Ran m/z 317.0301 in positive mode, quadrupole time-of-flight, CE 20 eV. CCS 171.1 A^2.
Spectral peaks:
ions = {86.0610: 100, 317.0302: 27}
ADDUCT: [M+H]+
NEUTRAL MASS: 316.0223
FRAGMENTS: 86.0610 C4H8NO+
FORMULA: C12H14BrFN2O2
GROUPS: amide; secondary amine; benzene ring; morpholine; aryl fluoride; aryl bromide
SMILES: O=C(NCc1cc(F)cc(Br)c1)C1COCCN1
